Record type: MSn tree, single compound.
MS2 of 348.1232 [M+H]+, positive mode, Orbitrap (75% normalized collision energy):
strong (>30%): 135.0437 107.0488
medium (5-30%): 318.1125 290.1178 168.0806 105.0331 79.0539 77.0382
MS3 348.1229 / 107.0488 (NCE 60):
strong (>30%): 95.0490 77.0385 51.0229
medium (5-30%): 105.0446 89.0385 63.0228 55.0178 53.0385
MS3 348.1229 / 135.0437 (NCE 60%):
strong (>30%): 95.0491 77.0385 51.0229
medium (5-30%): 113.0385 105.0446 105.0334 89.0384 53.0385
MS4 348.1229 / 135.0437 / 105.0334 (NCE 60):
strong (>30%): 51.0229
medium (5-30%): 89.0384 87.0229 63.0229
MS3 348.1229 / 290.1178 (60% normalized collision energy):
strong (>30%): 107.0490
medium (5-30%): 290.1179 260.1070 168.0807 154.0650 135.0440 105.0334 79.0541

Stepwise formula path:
C21H18NO4+, minus C14H11NO3 gives C7H7O+
C21H18NO4+, minus C13H11NO2 gives C8H7O2+, minus CH2O gives C7H5O+
C21H18NO4+, minus C2H2O2 gives C19H16NO2+
1. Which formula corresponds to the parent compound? C21H17NO4
2. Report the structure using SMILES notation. c1cc2c(cc1Cc1cncc(Cc3ccc4c(c3)OCO4)c1)OCO2
3. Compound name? 3,5-bis(1,3-benzodioxol-5-ylmethyl)pyridine
